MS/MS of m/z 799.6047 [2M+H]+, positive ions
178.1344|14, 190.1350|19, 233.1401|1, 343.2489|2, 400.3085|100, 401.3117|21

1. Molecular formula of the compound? C23H37N5O
2. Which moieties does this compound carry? tertiary amine; urea; pyridine; piperazine
3. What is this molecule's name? N-{[6-(4-methylpiperazin-1-yl)pyridin-3-yl]methyl}-9-azaspiro[5.6]dodecane-9-carboxamide
4. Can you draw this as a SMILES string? CN1CCN(c2ccc(CNC(=O)N3CCCC4(CCCCC4)CC3)cn2)CC1
5. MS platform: Bruker timsTOF Pro 2
6. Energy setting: stepped 20/40/60 eV
7. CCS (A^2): 290.0
